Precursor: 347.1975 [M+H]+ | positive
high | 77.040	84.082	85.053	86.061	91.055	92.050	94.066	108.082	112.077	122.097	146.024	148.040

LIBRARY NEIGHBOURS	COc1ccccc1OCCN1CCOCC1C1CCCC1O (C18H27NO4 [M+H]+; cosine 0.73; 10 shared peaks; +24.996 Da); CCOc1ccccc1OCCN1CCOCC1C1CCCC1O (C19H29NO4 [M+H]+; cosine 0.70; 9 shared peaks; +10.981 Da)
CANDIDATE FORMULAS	C19H26N2O4 (+2.8 ppm), C17H23FN6O (-4.4 ppm), C14H27ClN6O2 (+5.3 ppm), C13H27N6O3P (+5.8 ppm); 39 CHNOPSFCl formulas within 10 ppm
FORMULA	C19H26N2O4
FRAGMENTS	148.040 C8H6NO2+, 91.055 C7H7+, 85.053 C4H7NO+
SMILES	COc1cc(C#N)ccc1OCCN1CCOCC1C1CCCC1O
INSTRUMENT	Bruker timsTOF Pro 2
COLLISION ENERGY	60 eV
CCS	185.9
